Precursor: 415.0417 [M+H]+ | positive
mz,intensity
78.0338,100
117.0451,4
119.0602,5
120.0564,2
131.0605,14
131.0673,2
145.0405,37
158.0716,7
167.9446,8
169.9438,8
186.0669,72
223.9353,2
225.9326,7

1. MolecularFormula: C18H15BrN4O3
2. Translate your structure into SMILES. c1(Br)ccc(NC(=O)c2cnn(-c3ccccn3)c2C)c(C(=O)OC)c1
3. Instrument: Bruker timsTOF Pro 2
4. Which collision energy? 60 eV
5. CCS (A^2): 193.4
